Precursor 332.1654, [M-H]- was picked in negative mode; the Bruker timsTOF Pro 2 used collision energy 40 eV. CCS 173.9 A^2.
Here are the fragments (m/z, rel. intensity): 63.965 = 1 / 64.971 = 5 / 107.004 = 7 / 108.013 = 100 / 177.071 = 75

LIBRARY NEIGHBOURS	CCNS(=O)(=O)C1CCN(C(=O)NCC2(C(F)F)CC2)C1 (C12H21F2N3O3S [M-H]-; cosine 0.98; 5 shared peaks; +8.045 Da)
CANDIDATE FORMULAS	C14H24F5NO2 (-0.1 ppm), C14H27N3O4S (+1.3 ppm), C16H25F2NO4 (-7.5 ppm); 31 CHNOPSFCl formulas within 10 ppm
FORMULA	C14H27N3O4S
FRAGMENTS	108.013 C2H6NO2S-; 107.004 C2H5NO2S-; 64.971 HO2S-
SMILES	CCNS(=O)(=O)C1CCN(C(=O)NCCC2CCCCO2)C1
